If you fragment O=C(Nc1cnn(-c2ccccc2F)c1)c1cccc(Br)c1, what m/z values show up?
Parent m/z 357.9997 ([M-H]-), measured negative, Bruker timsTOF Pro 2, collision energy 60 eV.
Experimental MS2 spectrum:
{78.918, 100} Br-
{120.025, 7}
{175.033, 4}
{100.018, 3} C7H2N-
CCS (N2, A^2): 187.7
